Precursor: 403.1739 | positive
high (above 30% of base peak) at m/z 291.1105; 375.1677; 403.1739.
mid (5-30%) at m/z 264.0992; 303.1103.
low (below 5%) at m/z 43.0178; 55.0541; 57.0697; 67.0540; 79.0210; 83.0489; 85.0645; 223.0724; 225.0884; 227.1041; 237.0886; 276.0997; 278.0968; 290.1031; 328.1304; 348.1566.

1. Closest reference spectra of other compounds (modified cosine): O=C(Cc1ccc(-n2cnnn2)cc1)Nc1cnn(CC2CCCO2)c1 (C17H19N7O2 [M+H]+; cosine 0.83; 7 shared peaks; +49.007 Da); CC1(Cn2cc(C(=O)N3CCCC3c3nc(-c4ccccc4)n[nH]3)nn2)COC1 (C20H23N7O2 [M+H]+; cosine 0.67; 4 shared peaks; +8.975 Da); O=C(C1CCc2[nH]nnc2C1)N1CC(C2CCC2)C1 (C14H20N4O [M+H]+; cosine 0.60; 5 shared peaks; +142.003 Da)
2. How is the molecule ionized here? [M+H]+
3. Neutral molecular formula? C19H18N10O
4. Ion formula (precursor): C19H19N10O+
5. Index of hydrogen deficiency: 16
6. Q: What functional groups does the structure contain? benzene ring, pyrazole, pyrimidine
7. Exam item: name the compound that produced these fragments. GCN2-IN-1
8. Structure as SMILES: c1nn(C2CCOCC2)cc1Nc1ncc2nnn(-c3ccc4cn[nH]c4c3)c2n1
9. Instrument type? Orbitrap ID-X
10. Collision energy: NCE 20
